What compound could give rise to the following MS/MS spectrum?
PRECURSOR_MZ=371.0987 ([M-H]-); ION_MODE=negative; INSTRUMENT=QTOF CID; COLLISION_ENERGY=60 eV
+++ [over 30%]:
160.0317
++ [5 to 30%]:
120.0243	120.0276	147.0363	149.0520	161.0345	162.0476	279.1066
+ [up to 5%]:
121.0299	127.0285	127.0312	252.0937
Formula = C18H17FN4O2S
Smiles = Fc1ccc2ncnc(NCc3cccc(N4CCCS4(=O)=O)c3)c2c1
